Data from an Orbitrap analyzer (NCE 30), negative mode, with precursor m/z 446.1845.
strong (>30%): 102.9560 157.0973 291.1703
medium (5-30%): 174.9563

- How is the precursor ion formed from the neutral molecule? [M+Cl]-
- What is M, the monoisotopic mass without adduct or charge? 411.2158
- So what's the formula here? C23H29N3O4
- Determine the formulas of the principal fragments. 291.1703 C16H23N2O3-
- What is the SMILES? COc1ccc(CCNC(=O)NC2CCCC(OC(=O)Nc3ccccc3)C2)cc1
